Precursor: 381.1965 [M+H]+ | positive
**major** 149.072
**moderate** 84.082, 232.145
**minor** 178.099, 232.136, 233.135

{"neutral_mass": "380.1882", "formula": "C18H28N4O3S", "smiles": "O=C(c1[nH]nc2c1CCCC2)N1CCCC(S(=O)(=O)NC2CCCC2)C1", "instrument": "Bruker timsTOF Pro 2", "collision_energy": "40 eV", "ccs": "192.9"}
